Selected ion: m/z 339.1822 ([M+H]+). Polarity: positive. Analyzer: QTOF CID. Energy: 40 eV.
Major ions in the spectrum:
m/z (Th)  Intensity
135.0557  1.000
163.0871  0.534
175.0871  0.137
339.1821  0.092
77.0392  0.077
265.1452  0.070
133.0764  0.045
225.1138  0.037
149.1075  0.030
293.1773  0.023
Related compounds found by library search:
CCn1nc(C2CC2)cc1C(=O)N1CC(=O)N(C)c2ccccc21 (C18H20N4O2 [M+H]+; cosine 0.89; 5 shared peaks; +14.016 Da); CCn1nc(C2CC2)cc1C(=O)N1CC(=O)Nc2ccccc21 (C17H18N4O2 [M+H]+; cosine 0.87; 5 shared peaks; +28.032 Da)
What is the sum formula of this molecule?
C19H22N4O2
Canonical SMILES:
CCn1nc(C2CC2)cc1C(=O)N1c2ccccc2NC(=O)C1(C)C
